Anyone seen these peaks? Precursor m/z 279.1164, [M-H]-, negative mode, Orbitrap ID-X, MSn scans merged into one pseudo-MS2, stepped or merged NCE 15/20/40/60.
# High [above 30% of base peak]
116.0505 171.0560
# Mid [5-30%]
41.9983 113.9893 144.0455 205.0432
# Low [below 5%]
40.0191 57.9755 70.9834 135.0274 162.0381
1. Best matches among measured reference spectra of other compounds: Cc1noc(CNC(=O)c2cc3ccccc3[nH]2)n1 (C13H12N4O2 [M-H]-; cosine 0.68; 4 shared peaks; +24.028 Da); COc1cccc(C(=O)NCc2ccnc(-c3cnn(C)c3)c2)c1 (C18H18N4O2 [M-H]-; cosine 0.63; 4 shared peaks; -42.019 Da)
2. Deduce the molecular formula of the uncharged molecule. C14H20N2O2S
3. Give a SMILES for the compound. CC(C)(C)OC(=O)NC(Cc1ccccc1)C(N)=S
